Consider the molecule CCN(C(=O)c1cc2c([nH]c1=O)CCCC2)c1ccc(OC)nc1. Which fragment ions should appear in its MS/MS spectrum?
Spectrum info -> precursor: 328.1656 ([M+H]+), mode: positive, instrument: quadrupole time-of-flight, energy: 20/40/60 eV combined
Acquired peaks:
strong (>30%): 176.071
medium (5-30%): 93.070 120.081 138.079 153.103 328.165
weak (<5%): 77.039 91.055 103.054 106.029 123.055 130.065 148.076
